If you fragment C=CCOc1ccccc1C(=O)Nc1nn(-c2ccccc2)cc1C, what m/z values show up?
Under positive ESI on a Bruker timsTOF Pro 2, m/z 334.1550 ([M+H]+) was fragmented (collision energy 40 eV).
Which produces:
|| m/z (Th) || rel_int (%) ||
|| 105.070 || 8 ||
|| 121.029 || 13 ||
|| 130.065 || 6 ||
|| 133.029 || 8 ||
|| 157.077 || 8 ||
|| 172.087 || 16 ||
|| 173.095 || 100 ||
|| 200.082 || 32 ||
